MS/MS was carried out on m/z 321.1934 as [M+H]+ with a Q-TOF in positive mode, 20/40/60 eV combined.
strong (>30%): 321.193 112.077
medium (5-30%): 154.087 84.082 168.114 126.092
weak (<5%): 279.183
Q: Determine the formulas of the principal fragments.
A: 168.114 C8H14N3O+, 154.087 C8H12NO2+, 126.092 C7H12NO+, 112.077 C6H10NO+, 84.082 C5H10N+
Q: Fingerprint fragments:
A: 84.082 = tetrahydropyridinium (piperidine type)
Q: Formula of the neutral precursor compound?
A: C16H24N4O3
Q: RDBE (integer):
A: 7
Q: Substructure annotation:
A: amide, piperidine
Q: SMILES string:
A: CC(=O)N1CCCC(C(=O)N2CCC(c3nc(C)no3)CC2)C1
Q: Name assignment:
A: 1-{3-[4-(3-methyl-1,2,4-oxadiazol-5-yl)piperidine-1-carbonyl]piperidin-1-yl}ethan-1-one
